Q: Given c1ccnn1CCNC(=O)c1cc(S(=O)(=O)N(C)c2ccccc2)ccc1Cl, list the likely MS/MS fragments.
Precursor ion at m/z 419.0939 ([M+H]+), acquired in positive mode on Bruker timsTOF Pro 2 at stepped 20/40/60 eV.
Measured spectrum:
big peaks, >30%: 107.074 [C7H9N+]; 181.030; 351.058 [C16H16ClN2O3S+]; 419.096 [C19H20ClN4O3S+]. mid-size peaks, 5-30%: 106.066 [C7H8N+]; 137.987; 146.061 [C9H8NO+]; 308.015 [C14H11ClNO3S+]. small peaks, <5%: 95.061 [C5H7N2+]; 109.993; 202.957 [C7H4ClO3S+]; 218.037; 244.053.
